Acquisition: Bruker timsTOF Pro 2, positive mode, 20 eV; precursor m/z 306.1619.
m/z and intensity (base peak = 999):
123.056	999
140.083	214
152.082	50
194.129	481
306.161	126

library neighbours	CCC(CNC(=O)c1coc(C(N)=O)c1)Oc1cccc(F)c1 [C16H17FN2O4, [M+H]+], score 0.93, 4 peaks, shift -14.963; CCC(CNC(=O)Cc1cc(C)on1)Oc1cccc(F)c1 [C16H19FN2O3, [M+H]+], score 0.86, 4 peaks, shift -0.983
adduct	[M+H]+
formula	C16H20FN3O2
smiles	CCC(CNC(=O)c1cc(C)n(C)n1)Oc1ccccc1F
name	N-[2-(2-fluorophenoxy)butyl]-1,5-dimethyl-1H-pyrazole-3-carboxamide
